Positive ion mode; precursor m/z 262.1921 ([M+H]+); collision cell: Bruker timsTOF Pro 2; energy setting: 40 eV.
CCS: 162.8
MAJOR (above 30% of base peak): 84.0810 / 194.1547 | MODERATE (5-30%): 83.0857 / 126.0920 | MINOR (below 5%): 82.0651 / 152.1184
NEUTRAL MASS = 261.1841
PRECURSOR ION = C15H24N3O+
FRAGMENTS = 194.1547 C12H20NO+, 152.1184 C8H14N3+, 126.0920 C7H12NO+, 84.0810 C5H10N+, 83.0857 C6H11+
FORMULA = C15H23N3O
RDBE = 6
GROUPS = amide; pyrrolidine; pyrazole
NAME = 2-cyclopentyl-1-{2-[(1H-pyrazol-1-yl)methyl]pyrrolidin-1-yl}ethan-1-one
SMILES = O=C(CC1CCCC1)N1CCCC1Cn1cccn1
